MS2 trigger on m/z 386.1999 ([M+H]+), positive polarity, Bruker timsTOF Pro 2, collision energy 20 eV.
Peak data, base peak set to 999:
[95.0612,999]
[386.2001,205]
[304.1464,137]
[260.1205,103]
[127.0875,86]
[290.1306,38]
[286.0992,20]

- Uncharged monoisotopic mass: 385.1914
- Molecular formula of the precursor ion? C20H25FN5O2+
- Assign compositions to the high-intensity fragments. 304.1464 C16H19FN3O2+; 260.1205 C14H15FN3O+; 127.0875 C6H11N2O+
- How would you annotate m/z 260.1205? C14H15FN3O+
- What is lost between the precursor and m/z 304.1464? C4H6N2
- Give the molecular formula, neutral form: C20H24FN5O2
- Rings/DBs: 11
- Functional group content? amide; methoxy; tertiary amine; benzene ring; indole; pyrazole; aryl fluoride
- SMILES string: COc1ccc(F)c2[nH]c(C(=O)N3CCCN(Cc4cnn(C)c4)CC3)cc12
